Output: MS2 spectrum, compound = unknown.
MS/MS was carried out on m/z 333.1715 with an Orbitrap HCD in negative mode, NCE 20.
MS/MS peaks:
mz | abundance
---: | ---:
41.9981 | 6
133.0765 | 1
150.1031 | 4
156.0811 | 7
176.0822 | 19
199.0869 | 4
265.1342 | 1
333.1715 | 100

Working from [M-H]-: M = 333.1715 + 1.0073 = 334.1788 Da.
15 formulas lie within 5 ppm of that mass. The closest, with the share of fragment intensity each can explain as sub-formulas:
C12H26N6O3S +0.2 ppm, 25%
C10H20F2N10O -0.6 ppm, 97%
C20H22N4O -1.8 ppm, 100%
C13H19FN10 +2.9 ppm, 28%
Preferred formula C20H22N4O -- -1.8 ppm, RDBE 12, strongest fragment support.
Fragment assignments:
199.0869 C12H11N2O-, loss of C8H10N2
176.0822 C9H10N3O-, loss of C11H11N
156.0811 C11H10N-, loss of C9H11N3O
150.1031 C8H12N3-, loss of C12H9NO
41.9981 CNO-, loss of C19H21N3; cyanate
Pretty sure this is O=C(c1ccc(Cc2ccccc2)[nH]1)N1CCCCC1c1ncc[nH]1 - formula checks out as C20H22N4O.
